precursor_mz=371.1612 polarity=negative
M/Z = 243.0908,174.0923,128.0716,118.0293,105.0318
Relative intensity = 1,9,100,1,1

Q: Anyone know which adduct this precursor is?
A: [M-H]-
Q: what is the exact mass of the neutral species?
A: 372.1685
Q: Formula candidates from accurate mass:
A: C20H24N2O5 (-0.1 ppm), C26H22F2 (-1.3 ppm), C14H30Cl2N4O3 (-2.7 ppm), C14H22F2N8S (+7.7 ppm); 82 CHNOPSFCl formulas within 10 ppm
Q: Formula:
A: C20H24N2O5
Q: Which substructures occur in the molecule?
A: carboxylic acid, amide, benzene ring, piperidine
Q: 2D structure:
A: Cc1noc(C)c1COc1ccc(CC(=O)N2CCCCC2C(=O)O)cc1
Q: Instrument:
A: Bruker timsTOF Pro 2
Q: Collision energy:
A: 60 eV
Q: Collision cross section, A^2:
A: 199.2
